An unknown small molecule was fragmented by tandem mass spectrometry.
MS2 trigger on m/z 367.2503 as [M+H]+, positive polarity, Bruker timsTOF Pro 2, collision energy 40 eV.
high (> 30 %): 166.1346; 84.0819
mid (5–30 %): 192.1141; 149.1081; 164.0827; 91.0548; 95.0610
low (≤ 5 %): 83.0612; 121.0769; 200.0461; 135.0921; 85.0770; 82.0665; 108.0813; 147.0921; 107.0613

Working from [M+H]+: M = 367.2503 - 1.0073 = 366.2430 Da.
For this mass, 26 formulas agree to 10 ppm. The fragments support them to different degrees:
C19H31FN4O2 -0.2 ppm, 75%
C22H30N4O +2.9 ppm, 75%
C19H34N4OS -6.3 ppm, 75%
Candidate C22H30N4O preferred (+2.9 ppm, RDBE 10); candidates such as C19H31FN4O2 achieve the same coverage only with more heteroatom kinds.
Assigned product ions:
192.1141 C10H14N3O+, loss of C12H17N
166.1346 C9H16N3+, loss of C13H15NO
164.0827 C8H10N3O+, loss of C14H21N
149.1081 C9H13N2+, loss of C13H18N2O
95.0610 C5H7N2+, loss of C17H24N2O
91.0548 C7H7+, loss of C15H24N4O; benzyl/tropylium
84.0819 C5H10N+, loss of C17H21N3O; tetrahydropyridinium (piperidine type)
Everything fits Cn1nccc1C1CCN(C(=O)NC2CCC(Cc3ccccc3)C2)CC1, a C22H30N4O molecule.
